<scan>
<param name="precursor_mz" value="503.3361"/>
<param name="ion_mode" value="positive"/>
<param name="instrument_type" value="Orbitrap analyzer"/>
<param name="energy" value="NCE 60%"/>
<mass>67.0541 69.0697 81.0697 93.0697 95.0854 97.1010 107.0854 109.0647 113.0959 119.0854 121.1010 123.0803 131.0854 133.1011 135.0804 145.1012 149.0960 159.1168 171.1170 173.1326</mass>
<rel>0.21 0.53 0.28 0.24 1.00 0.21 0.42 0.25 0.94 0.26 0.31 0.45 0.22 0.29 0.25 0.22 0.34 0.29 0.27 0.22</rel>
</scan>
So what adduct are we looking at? [M+H-H2O]+. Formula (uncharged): C30H48O7. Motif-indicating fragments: 69.0697 = prenyl cation. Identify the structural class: Steroids and steroid derivatives. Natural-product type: Terpenoids > Triterpenoids > Cucurbitane triterpenoids. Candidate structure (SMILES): CC(C)(O)CCC(=O)C(C)(O)C1C(O)CC2(C)C3CC=C4C(CC(O)C(O)C4(C)C)C3(C)C(=O)CC12C. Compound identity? Cucurbitacin IIb. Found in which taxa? Hemsleya pengxianensis, Hemsleya macrosperma, Hemsleya graciliflora, Hemsleya dolichocarpa, among others.
